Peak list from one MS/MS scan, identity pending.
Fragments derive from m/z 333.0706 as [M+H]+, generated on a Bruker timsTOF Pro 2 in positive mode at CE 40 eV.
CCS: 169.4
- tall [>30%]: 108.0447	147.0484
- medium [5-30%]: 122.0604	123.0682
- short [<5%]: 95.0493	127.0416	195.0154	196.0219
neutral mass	332.0631
precursor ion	C16H14FN2O3S+
fragments	123.0682 C7H9NO+, 122.0604 C7H8NO+, 108.0447 C6H6NO+
formula	C16H13FN2O3S
rdbe	11
groups	methoxy, aniline nitrogen, sulfonamide, benzene ring, pyridine, aryl fluoride
smiles	c1ccnc2c(F)ccc(S(=O)(=O)Nc3ccc(OC)cc3)c12
